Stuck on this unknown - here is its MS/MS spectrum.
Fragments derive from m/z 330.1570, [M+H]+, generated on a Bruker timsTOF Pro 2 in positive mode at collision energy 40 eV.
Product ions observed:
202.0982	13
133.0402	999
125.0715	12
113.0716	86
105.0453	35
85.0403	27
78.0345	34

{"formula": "C16H19N5O3", "smiles": "CCn1cc(OC2CN(C(=O)c3ccc(C#N)n3C)CC2O)cn1"}
